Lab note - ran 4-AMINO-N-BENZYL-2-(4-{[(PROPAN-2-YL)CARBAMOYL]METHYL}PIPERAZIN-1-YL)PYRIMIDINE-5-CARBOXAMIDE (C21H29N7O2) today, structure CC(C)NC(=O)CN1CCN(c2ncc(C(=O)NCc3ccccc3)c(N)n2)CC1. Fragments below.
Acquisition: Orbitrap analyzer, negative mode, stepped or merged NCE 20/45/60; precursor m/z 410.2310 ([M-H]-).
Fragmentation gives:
- major: 109.0513 [C4H5N4-]; 135.0669 [C6H7N4-]; 410.2304 [C21H28N7O2-]
- moderate: 67.0296 [C3H3N2-]; 141.1025 [C7H13N2O-]; 154.0614; 192.1247 [C9H14N5-]; 200.0820; 208.1193 [C9H14N5O-]; 223.1191; 277.1768 [C13H21N6O-]
